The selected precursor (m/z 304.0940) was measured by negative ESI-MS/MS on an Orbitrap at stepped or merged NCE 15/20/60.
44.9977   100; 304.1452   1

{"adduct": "[M+HCOO]-", "candidate_formulas": "C13H13N3O3 (+0.4 ppm), C10H17ClF3NO (+2.8 ppm), C7H14N7O2P (+4.4 ppm); 10 CHNOPSFCl formulas within 5 ppm", "formula": "C13H13N3O3", "groups": "amide; alcohol; benzene ring", "smiles": "c1ccc(-c2nnc(C)o2)cc1C(=O)N1CC(O)C1"}
